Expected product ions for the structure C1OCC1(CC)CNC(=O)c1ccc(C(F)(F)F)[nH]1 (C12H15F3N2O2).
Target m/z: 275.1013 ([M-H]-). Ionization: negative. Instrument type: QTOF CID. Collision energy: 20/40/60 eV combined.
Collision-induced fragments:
94.010|2.4 C5HFN-
133.014|3.9 C5H2F3N-
134.022|25.5 C5H3F3N-
245.091|74.2 C11H12F3N2O-
275.102|100.0 C12H14F3N2O2-
Ion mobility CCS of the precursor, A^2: 160.4
